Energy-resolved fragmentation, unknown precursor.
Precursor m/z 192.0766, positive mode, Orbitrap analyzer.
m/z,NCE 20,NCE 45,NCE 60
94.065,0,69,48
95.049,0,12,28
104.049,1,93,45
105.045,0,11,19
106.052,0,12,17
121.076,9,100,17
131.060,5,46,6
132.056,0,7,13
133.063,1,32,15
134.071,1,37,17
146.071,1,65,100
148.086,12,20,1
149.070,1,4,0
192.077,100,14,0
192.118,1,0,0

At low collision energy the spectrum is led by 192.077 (C9H10N3O2+); at high energy, 146.071 (C8H8N3+) takes over.
Q: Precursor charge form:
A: [M+H]+
Q: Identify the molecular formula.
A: C9H9N3O2
Q: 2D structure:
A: Cc1cnc2nn(CC(=O)O)cc2c1
